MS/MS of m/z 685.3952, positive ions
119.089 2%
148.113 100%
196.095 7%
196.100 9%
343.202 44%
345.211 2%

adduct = [2M+H]+
formula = C20H26N2O3
precursor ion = C40H53N4O6+
rdbe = 9
groups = amide, lactam, benzene ring
smiles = Cc1cc(C)c(N2CC(C(=O)N3CC4(CCOC4)C3)CC2=O)c(C)c1
instrument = Bruker timsTOF Pro 2
collision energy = 60 eV
ccs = 274.9
